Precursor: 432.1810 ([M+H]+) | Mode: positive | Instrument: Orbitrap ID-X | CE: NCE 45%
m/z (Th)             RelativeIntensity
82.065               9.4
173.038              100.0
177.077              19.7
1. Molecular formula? C19H25N7O3S
2. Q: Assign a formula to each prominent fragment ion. 177.077 C8H9N4O+, 173.038 C6H9N2O2S+, 82.065 C5H8N+
3. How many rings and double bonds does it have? 11
4. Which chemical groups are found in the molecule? sulfonamide, pyrrolidine, pyrazole
5. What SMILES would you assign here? Cc1nn(C)c(C)c1S(=O)(=O)N1CCC(COc2ccc3nnc(C4CC4)n3n2)C1
